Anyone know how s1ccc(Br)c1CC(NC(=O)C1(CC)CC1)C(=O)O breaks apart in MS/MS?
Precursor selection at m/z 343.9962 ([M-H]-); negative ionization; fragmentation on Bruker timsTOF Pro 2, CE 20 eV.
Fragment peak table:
strong (30-100%): m/z 230.9125	343.9962
medium (5-30%): m/z 78.9191	160.9071	186.9229
weak (0-5%): m/z 138.0927	220.0801
Ion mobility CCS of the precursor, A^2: 168.6
